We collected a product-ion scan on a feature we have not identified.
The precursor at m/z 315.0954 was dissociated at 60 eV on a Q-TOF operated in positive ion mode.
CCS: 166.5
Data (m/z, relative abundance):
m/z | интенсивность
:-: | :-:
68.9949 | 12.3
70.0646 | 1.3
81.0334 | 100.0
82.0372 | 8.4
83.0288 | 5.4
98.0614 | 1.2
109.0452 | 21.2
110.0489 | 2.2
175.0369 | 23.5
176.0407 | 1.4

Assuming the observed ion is [M+H]+, M is 315.0954 - 1.0073 = 314.0881 Da.
Accurate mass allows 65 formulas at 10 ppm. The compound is C14H13F3N2O3 (+0.9 ppm, 8 rings plus double bonds).
Diagnostic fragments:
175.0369 C8H6F3O+, loss of C6H8N2O2
81.0334 C5H5O+, loss of C9H9F3N2O2
68.9949 CF3+, loss of C13H14N2O3
Pretty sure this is c1ccc(CNC(=O)NCc2ccc(OC(F)(F)F)cc2)o1 - formula checks out as C14H13F3N2O3.
